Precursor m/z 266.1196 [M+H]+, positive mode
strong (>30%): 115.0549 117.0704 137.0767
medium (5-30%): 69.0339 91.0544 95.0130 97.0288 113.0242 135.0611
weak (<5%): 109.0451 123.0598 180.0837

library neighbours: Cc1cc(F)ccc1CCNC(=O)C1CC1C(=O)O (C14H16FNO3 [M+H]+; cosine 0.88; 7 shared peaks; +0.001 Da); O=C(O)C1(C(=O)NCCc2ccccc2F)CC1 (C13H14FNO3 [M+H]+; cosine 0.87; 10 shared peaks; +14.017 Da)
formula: C14H16FNO3
diagnostic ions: 109.0451 = fluorobenzyl; 91.0544 = benzyl/tropylium
smiles: Cc1cc(F)ccc1CCNC(=O)C1(C(=O)O)CC1
instrument: Bruker timsTOF Pro 2
collision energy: 40 eV
ccs: 156.7
